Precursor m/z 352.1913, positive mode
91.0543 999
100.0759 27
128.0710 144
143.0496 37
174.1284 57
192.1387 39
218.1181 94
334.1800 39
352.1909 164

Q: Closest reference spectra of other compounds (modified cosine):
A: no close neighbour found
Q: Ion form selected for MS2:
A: [M+H]+
Q: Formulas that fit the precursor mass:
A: C19H26FNO4 (-1.6 ppm), C22H25NO3 (+1.7 ppm), C20H22FN5 (-5.4 ppm), C12H26ClF4N5 (+7.8 ppm); 39 CHNOPSFCl formulas within 10 ppm
Q: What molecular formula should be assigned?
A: C22H25NO3
Q: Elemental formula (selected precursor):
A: C22H26NO3+
Q: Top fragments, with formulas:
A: 218.1181 C13H16NO2+, 128.0710 C6H10NO2+, 91.0543 C7H7+
Q: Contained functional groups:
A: amide, alcohol, benzene ring, pyrrolidine
Q: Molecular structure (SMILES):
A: O=C(N1CCC(COCc2ccccc2)C1)C1(O)Cc2ccccc2C1
Q: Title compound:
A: 2-{3-[(benzyloxy)methyl]pyrrolidine-1-carbonyl}-2,3-dihydro-1H-inden-2-ol
Q: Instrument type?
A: Bruker timsTOF Pro 2
Q: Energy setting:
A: stepped 20/40/60 eV
Q: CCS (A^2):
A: 179.8
